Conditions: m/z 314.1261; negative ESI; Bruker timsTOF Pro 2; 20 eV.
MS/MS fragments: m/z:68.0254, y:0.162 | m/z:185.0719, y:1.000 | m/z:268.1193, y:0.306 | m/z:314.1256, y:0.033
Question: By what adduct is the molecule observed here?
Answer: [M+HCOO]-
Question: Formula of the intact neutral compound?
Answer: C14H15N5O
Question: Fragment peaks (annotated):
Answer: 268.1193 C14H14N5O-, 185.0719 C11H9N2O-, 68.0254 C2H2N3-
Question: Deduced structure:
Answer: N#Cc1ccc(N2CCC(O)(Cn3ccnn3)C2)cc1
